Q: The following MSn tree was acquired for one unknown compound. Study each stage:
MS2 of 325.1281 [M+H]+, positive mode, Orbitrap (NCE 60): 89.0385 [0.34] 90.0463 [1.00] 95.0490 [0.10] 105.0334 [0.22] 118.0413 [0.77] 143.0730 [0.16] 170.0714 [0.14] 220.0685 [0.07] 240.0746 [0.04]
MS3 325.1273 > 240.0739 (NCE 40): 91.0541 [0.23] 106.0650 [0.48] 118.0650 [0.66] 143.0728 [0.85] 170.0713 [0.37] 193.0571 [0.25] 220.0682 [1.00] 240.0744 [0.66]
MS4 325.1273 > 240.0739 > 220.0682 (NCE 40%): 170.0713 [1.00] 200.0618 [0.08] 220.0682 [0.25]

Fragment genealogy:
C15H16F3N4O+ -(C4H7NO)-> C11H9F3N3+ -(FH)-> C11H8F2N3+
- Formula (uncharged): C15H15F3N4O
- SMILES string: Nc1cn(Cc2ccc(C(=O)NC3CC3)cc2)nc1C(F)(F)F
